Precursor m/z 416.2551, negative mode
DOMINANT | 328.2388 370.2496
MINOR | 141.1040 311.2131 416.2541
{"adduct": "[M+HCOO]-", "candidate_formulas": "C22H33N3O2 (-1.0 ppm), C19H34FN3O3 (-4.1 ppm), C12H34FN9OS (-5.9 ppm); 20 CHNOPSFCl formulas within 10 ppm", "formula": "C22H33N3O2", "neutral_losses": "CH2O2 (formic acid from the adduct) to 370.2496", "smiles": "CC(=O)NC1(C(=O)NCC2CCCN(Cc3ccccc3)C2)CCCCC1", "instrument": "Bruker timsTOF Pro 2", "collision_energy": "20/40/60 eV combined", "ccs": "205.2"}
